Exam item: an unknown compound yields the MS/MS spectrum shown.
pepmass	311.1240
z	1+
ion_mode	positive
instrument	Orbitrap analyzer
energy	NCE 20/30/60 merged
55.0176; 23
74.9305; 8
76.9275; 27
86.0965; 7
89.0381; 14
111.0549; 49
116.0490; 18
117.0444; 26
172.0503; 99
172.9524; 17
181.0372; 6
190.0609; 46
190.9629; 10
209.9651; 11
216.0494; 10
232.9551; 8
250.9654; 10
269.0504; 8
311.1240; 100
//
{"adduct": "[M+H]+", "formula": "C15H14N6O2", "smiles": "Cc1noc(C2CN(C(=O)c3cnn(-c4ccccc4)n3)C2)n1"}
